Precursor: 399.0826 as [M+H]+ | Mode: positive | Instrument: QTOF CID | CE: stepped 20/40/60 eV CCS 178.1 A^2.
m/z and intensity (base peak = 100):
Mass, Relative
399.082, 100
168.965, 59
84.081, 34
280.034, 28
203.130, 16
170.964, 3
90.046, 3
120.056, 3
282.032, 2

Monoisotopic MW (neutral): 398.0742
Formula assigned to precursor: C19H20BrN4O+
Main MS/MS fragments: 280.034 C13H15BrNO+, 203.130 C11H15N4+, 168.965 C7H6Br+, 90.046 C7H6+, 84.081 C5H10N+
Annotation, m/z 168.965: C7H6Br+
Precursor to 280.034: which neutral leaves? C6H5N3
Substructure-indicative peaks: 84.081 = tetrahydropyridinium (piperidine type)
Which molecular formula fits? C19H19BrN4O
Double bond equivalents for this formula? 12
Predicted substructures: amide; aniline nitrogen; nitrile; benzene ring; pyridine; piperidine; aryl bromide
Predicted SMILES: N#Cc1ccc(NC2CCN(C(=O)Cc3ccc(Br)cc3)CC2)nc1
